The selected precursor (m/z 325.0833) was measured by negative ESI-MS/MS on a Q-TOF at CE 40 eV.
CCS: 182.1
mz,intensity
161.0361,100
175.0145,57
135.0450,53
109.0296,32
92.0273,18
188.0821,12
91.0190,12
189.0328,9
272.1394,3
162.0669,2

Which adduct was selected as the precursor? [M-H]-. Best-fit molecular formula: C17H14N2O5. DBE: 12. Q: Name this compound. N-(3-methyl-2-oxo-2,3-dihydro-1,3-benzoxazol-6-yl)-2,3-dihydro-1,4-benzodioxine-5-carboxamide. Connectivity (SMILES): c1cc2c(cc1NC(=O)c1cccc3c1OCCO3)oc(=O)n2C.
